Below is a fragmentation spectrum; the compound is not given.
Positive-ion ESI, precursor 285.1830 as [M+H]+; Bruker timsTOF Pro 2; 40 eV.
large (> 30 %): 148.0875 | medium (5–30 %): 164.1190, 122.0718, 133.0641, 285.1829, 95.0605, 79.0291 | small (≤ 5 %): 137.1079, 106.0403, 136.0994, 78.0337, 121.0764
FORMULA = C15H20N6
SMILES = c1cnc(C(C)C)nc1N1CCN(c2ncccn2)CC1
NAME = 2-(propan-2-yl)-4-[4-(pyrimidin-2-yl)piperazin-1-yl]pyrimidine
